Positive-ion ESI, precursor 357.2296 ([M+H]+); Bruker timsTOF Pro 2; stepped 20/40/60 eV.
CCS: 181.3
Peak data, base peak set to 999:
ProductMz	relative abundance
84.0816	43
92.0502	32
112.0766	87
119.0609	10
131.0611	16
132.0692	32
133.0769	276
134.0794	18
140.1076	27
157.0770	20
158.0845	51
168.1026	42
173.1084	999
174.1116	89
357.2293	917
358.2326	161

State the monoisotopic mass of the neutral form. 356.2212
Formula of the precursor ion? C20H29N4O2+
Anyone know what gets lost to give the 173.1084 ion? C9H16N2O2
Any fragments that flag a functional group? 84.0816 = tetrahydropyridinium (piperidine type)
Molecular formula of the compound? C20H28N4O2
Inferred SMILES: CCC(=O)N1CCCC(C(=O)NC(C)(C)c2nc3ccccc3n2C)C1
